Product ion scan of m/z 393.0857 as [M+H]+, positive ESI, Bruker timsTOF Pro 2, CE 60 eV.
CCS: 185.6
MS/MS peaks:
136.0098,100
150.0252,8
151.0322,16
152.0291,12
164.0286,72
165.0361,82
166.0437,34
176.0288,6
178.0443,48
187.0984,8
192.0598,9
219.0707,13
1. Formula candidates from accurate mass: C17H17FN4O2S2 (+1.9 ppm), C12H18ClF4N4O2P (-2.0 ppm), C15H18ClF5O4 (-7.5 ppm); 202 CHNOPSFCl formulas within 10 ppm
2. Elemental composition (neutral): C17H17FN4O2S2
3. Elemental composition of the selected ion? C17H18FN4O2S2+
4. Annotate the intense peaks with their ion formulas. 166.0437 C7H8N3S+
5. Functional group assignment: sulfonamide, benzene ring, piperazine, thiophene, pyrimidine, aryl fluoride
6. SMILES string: Cc1c(F)cccc1S(=O)(=O)N1CCN(c2ncnc3ccsc23)CC1
